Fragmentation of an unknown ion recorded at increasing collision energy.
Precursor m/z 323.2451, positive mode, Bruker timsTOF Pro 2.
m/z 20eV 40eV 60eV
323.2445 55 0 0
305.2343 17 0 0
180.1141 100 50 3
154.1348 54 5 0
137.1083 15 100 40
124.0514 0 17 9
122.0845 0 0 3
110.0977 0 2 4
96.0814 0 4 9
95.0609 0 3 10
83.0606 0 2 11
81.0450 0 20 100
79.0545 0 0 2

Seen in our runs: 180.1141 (C9H14N3O+) tops the low-energy scan, 81.0450 (C4H5N2+) tops the high-energy scan.
ADDUCT	[M+H]+
FRAGMENTS	305.2343 C17H29N4O+, 180.1141 C9H14N3O+, 154.1348 C8H16N3+, 137.1083 C8H13N2+, 124.0514 C5H6N3O+, 95.0609 C5H7N2+, 83.0606 C4H7N2+, 81.0450 C4H5N2+
FORMULA	C17H30N4O2
SMILES	c1cn(CC(C)C)c(CNC(=O)NCC2(O)CCCCCC2)n1
